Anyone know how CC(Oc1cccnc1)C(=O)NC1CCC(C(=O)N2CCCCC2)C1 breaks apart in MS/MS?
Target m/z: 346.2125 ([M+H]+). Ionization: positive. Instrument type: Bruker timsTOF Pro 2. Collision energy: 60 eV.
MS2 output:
112.076: 1000 C6H10NO+ / 96.045: 951 C5H6NO+ / 122.060: 910 C7H8NO+ / 78.034: 410 C5H4N+ / 86.097: 287 C5H12N+ / 138.092: 248 C8H12NO+ / 94.066: 161 C6H8N+ / 69.071: 135 C5H9+
